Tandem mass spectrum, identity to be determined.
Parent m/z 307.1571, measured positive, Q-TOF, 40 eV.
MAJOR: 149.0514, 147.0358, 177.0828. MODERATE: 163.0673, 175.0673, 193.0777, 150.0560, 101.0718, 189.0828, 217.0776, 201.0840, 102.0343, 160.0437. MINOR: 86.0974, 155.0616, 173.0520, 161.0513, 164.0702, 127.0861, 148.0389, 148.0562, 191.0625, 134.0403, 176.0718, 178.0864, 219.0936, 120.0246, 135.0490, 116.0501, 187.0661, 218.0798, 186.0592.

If [M+H]+ is correct, the neutral compound is 307.1571 - 1.0073 = 306.1498 Da.
The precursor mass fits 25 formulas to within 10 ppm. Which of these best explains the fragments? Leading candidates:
C16H23N2O2P +0.4 ppm, 93%
C15H19FN4O2 +2.0 ppm, 96%
C8H16F2N10O +7.1 ppm, 47%
C10H22N6O3S +7.9 ppm, 87%
The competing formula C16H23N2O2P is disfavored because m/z 148.0562, explained by C15H19FN4O2 as C9H7FN+, is not a subformula ion of it.
Fragment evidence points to C15H19FN4O2; deviation +2.0 ppm, 8 rings plus double bonds.
Annotated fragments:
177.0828 C10H10FN2+, loss of C5H10N2O2
175.0673 C10H8FN2+, loss of C5H12N2O2
163.0673 C9H8FN2+, loss of C6H12N2O2
149.0514 C8H6FN2+, loss of C7H14N2O2
147.0358 C8H4FN2+, loss of C7H16N2O2
Everything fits 2-({[4-(4-cyano-2-fluorophenyl)morpholin-2-yl]methyl}(methyl)amino)acetamide, C15H19FN4O2, SMILES CN(CC(N)=O)CC1CN(c2ccc(C#N)cc2F)CCO1.
